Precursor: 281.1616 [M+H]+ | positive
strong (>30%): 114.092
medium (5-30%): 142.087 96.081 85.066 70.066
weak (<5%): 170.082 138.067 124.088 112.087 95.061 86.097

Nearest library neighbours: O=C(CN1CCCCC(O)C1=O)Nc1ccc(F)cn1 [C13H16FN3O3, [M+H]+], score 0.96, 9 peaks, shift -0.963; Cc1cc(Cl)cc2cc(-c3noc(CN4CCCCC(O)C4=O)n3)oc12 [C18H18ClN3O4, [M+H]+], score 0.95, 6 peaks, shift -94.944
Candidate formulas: C13H20N4O3 (+2.8 ppm), C13H20F4N2 (-6.9 ppm), C10H24N4O3S (-9.2 ppm); 12 CHNOPSFCl formulas within 10 ppm
What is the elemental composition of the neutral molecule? C13H20N4O3
Which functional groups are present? amide, lactam, alcohol, pyrazole
Can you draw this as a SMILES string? Cc1c(NC(=O)CN2CCCCC(O)C2=O)cnn1C
Which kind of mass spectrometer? Bruker timsTOF Pro 2
Energy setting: 40 eV
Collision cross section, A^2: 169.7
